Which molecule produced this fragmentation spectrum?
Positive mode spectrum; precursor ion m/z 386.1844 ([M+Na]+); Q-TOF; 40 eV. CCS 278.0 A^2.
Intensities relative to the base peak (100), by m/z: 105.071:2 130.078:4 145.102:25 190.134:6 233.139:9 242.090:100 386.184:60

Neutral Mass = 363.1947
Precursor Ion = C22H25N3NaO2+
Fragments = 242.090 C11H13N3NaO2+, 190.134 C11H16N3+, 145.102 C11H13+, 130.078 C10H10+
Formula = C22H25N3O2
Rdbe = 12
Groups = amide, benzene ring, pyridine, pyrrolidine
Smiles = Cc1ccc2c(c1)C(NC(=O)c1cccc(C(=O)N3CCCC3)n1)CCC2
